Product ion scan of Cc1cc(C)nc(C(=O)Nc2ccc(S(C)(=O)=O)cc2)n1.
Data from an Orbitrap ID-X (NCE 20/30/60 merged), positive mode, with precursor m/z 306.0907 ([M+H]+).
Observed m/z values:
strong (>30%): 125.071 306.091
medium (5-30%): 66.034 67.029 107.061 109.076 153.066 288.080
weak (<5%): 42.034 80.050 82.065 213.056
